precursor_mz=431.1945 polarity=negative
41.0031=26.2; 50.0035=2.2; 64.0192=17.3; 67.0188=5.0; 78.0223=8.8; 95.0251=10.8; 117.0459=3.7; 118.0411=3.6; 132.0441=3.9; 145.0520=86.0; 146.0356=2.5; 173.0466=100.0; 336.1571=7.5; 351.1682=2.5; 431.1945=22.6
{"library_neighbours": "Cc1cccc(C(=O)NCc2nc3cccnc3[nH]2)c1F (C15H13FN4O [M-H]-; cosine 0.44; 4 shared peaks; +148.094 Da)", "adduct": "[M-H]-", "formula": "C22H24N8O2", "smiles": "O=C(CCc1nnc2ccc(NCc3ccco3)nn12)N1CCN(c2ccccn2)CC1", "instrument": "Orbitrap ID-X, MSn scans merged into one pseudo-MS2", "collision_energy": "NCE 20/40/45/60 merged"}
